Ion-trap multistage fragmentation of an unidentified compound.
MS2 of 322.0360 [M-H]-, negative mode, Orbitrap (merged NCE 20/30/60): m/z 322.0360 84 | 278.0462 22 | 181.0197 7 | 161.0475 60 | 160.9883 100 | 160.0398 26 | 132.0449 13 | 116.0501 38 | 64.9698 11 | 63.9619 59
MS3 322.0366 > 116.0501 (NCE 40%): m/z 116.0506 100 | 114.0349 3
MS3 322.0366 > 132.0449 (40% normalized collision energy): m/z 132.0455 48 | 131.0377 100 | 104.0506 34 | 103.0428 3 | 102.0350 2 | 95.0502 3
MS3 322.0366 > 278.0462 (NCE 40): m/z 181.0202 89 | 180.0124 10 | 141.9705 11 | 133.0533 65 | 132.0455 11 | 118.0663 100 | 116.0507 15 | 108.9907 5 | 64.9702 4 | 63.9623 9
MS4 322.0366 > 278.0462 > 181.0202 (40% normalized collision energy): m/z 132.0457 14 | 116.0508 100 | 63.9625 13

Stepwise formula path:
C12H11F3NO4S- -(C4H5F3O4S)-> C8H6N-
C12H11F3NO4S- -(C4H5F3O3S)-> C8H6NO-
C12H11F3NO4S- -(CO2)-> C11H11F3NO2S- -(C3H4F3)-> C8H7NO2S-
{"formula": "C12H12F3NO4S", "smiles": "O=C(O)c1ccc2c(c1)CCN2S(=O)(=O)CCC(F)(F)F"}
